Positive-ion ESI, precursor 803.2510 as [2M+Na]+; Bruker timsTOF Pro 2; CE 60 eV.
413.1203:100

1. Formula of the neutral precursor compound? C19H17F3N4O2
